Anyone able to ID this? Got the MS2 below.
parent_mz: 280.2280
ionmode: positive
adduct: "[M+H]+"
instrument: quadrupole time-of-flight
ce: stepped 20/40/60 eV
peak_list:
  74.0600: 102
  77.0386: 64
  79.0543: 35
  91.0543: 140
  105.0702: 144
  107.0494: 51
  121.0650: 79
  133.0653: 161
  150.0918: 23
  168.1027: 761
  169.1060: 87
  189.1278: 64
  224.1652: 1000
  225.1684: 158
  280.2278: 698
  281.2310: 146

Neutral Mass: 279.2198
Neutral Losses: C4H8 (butene) to 224.1652
Formula: C17H29NO2
Rdbe: 4
Smiles: CC(C)(C)NCC(O)COc1ccccc1C(C)(C)C
Name: 1-(tert-butylamino)-3-(2-tert-butylphenoxy)propan-2-ol
